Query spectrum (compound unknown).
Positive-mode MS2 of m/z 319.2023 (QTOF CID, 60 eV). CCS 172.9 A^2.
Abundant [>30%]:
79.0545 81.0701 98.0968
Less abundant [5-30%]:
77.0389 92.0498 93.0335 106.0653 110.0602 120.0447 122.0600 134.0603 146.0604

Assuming [M+H]+, subtracting the adduct gives 319.2023 - 1.0073 = 318.1950 Da for the neutral.
17 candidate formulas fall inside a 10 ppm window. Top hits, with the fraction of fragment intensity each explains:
C11H26N8OS 0.0 ppm, 91%
C18H26N2O3 +2.1 ppm, 100%
C12H27N6O2P +5.4 ppm, 91%
C11H23FN8O2 +7.0 ppm, 91%
On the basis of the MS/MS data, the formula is C18H26N2O3 (+2.1 ppm; 7 rings and double bonds).
Breaking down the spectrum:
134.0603 C8H8NO+, loss of C10H19NO2
110.0602 C6H8NO+, loss of C12H19NO2
98.0968 C6H12N+, loss of C12H15NO3
92.0498 C6H6N+, loss of C12H21NO3
81.0701 C6H9+, loss of C12H18N2O3
79.0545 C6H7+, loss of C12H20N2O3
77.0389 C6H5+, loss of C12H22N2O3; phenyl
Annotation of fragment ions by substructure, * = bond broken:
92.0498 *Nc1ccccc1*
81.0701 *C1CCC(*)CC1
77.0389 *c1ccccc1*
The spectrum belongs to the C18H26N2O3 compound CC(=O)NC1CCC(Nc2ccccc2OC2CCOC2)CC1.
